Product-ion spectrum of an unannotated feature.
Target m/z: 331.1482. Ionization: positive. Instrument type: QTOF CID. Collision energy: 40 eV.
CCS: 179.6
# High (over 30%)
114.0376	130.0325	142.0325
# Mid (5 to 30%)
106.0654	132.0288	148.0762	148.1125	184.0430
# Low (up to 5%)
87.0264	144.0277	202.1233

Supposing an [M+H]+ ion, M works out to 331.1482 - 1.0073 = 330.1409 Da.
The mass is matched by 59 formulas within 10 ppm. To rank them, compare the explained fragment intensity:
C15H23FN2O3S -1.3 ppm, 97%
C18H22N2O2S +2.2 ppm, 97%
C8H20F2N8O2S +3.4 ppm, 86%
Coverage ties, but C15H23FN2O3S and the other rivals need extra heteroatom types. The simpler C18H22N2O2S is right (+2.2 ppm; RDBE 9).
Observed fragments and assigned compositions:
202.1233 C13H16NO+, loss of C5H7NOS
184.0430 C8H10NO2S+, loss of C10H13N
148.1125 C10H14N+, loss of C8H9NO2S
148.0762 C9H10NO+, loss of C9H13NOS
142.0325 C6H8NOS+, loss of C12H15NO
130.0325 C5H8NOS+, loss of C13H15NO
114.0376 C5H8NS+, loss of C13H15NO2
106.0654 C7H8N+, loss of C11H15NO2S
Everything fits Cc1sc(=O)n(CCC(=O)N(CC2CC2)c2ccccc2)c1C, a C18H22N2O2S molecule.
